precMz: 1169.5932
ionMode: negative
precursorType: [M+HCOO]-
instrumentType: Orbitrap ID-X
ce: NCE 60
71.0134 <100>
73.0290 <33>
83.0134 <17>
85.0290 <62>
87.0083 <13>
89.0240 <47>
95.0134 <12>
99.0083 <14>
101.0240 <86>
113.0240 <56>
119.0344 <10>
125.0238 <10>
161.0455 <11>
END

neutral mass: 1124.5979
precursor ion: C55H93O26-
diagnostic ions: 113.0240 = hexuronic-acid or hexose ring fragment
formula: C54H92O24
rdbe: 9
name: Mogroside IV
smiles: CC(CCC(OC1OC(CO)C(O)C(O)C1OC1OC(CO)C(O)C(O)C1O)C(C)(C)O)C1CCC2(C)C3CC=C4C(CCC(OC5OC(COC6OC(CO)C(O)C(O)C6O)C(O)C(O)C5O)C4(C)C)C3(C)C(O)CC12C
reported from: Siraitia grosvenorii, Siraitia siamensis
